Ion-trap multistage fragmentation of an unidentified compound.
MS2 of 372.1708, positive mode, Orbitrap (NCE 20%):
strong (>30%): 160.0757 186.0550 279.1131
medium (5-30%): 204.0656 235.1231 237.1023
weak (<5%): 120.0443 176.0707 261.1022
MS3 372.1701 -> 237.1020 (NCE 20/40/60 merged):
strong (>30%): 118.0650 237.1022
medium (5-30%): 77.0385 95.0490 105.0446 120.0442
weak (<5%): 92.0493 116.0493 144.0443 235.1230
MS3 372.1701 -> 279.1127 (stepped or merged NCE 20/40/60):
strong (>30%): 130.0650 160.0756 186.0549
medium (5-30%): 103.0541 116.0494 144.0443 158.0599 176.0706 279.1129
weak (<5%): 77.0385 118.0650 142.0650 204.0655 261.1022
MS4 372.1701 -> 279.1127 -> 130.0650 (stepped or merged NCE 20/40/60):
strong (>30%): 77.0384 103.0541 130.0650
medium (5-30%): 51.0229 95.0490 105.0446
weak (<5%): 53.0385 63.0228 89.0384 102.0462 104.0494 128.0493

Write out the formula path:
C23H22N3O2+ -(C8H9NO)-> C15H13N2O+
C23H22N3O2+ -(C6H7N)-> C17H15N2O2+ -(C8H7NO2)-> C9H8N+
- Precursor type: [M+H]+
- Molecular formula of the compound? C23H21N3O2
- Common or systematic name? 2-(2-Methyl-4-oxo-3-phenyl-1,2,3,4-tetrahydro-2-quinazolinyl)-N-phenylacetamide
- Elucidated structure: CC1(CC(=O)Nc2ccccc2)Nc2ccccc2C(=O)N1c1ccccc1
